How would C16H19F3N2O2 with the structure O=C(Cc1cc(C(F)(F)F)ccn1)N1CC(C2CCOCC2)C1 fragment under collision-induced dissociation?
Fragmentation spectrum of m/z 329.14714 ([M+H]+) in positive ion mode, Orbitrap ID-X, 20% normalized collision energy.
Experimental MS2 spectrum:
strong (>30%): 329.14688 [C16H20F3N2O2+] 142.12256 [C8H16NO+]
medium (5-30%): 188.03185 [C8H5F3NO+] 217.05843 [C9H8F3N2O+]
weak (<5%): 206.04257 178.04738
